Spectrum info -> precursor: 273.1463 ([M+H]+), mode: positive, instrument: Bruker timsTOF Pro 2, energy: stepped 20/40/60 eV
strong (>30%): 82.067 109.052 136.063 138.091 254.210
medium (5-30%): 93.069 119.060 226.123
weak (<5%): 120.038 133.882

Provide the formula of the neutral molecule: C13H16N6O. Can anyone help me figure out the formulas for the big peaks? 138.091 C8H12NO+, 136.063 C5H6N5+, 119.060 C7H7N2+, 93.069 C7H9+, 82.067 C5H8N+. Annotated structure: O=C1CCC(Nc2nccn3cnnc23)C2(CCC2)N1.
